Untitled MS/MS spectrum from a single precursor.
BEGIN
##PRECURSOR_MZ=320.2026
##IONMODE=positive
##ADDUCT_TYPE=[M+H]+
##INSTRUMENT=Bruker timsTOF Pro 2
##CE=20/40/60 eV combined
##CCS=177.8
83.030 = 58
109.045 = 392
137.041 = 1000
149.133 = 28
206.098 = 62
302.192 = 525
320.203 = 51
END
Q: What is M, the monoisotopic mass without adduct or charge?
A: 319.1948
Q: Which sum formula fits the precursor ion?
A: C19H27FNO2+
Q: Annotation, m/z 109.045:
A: C7H6F+
Q: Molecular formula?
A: C19H26FNO2
Q: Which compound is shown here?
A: 2-[1-(3-fluoro-4-methylbenzoyl)pyrrolidin-2-yl]-4-methylcyclohexan-1-ol
Q: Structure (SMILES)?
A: c1(C)ccc(C(=O)N2CCCC2C2CC(C)CCC2O)cc1F
